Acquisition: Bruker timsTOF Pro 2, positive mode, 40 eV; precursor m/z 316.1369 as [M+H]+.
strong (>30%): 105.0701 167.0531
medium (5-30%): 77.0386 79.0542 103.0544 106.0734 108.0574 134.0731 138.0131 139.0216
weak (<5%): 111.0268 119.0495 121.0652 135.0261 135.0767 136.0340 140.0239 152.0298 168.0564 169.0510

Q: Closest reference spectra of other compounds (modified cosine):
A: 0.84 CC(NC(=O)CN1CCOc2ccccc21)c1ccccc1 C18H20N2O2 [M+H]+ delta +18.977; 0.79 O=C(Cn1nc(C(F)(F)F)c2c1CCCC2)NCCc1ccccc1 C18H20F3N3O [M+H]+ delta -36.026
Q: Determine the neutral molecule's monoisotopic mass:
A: 315.1293
Q: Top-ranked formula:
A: C18H21NO2S
Q: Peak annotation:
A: 167.0531 C9H11OS+, 139.0216 C7H7OS+, 108.0574 C7H8O+, 105.0701 C8H9+, 79.0542 C6H7+
Q: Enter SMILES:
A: COc1ccc(SC(C)C(=O)NC(C)c2ccccc2)cc1
Q: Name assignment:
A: 2-[(4-methoxyphenyl)sulfanyl]-N-(1-phenylethyl)propanamide
